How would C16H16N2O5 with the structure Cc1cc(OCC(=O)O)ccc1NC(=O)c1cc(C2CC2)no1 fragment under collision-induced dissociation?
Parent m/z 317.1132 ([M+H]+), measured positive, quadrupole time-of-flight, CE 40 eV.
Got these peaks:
68.050 14
77.039 16
79.055 10
80.050 29
82.066 48
91.055 16
93.058 15
106.066 12
107.050 22
108.045 52
118.066 12
121.054 16
122.060 34
133.053 10
134.060 100
136.040 39
146.061 12
180.066 67
200.060 10
241.099 9
CCS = 181.8
